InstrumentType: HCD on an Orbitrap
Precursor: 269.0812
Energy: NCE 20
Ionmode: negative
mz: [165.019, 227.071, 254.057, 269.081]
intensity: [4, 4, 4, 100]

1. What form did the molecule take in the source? [M-H]-
2. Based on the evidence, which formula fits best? C16H14O4
3. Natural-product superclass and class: Shikimates and Phenylpropanoids > Flavonoids
4. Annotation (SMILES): COc1cc(O)cc2c1C(=O)CC(c1ccccc1)O2
5. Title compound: Alpinetin
6. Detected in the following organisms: Boesenbergia rotunda, Alpinia mutica, Mikania micrantha, Etlingera elatior and others
